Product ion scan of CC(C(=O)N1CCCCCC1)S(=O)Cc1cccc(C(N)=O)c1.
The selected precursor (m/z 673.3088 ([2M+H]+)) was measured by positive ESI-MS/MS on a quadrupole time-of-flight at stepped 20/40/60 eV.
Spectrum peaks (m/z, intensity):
BIG PEAKS | 154.123 [C9H16NO+] 337.158 [C17H25N2O3S+]
MID-SIZE PEAKS | 98.097 [C6H12N+] 140.107 [C8H14NO+]
SMALL PEAKS | 84.081 [C5H10N+] 126.091 [C7H12NO+]
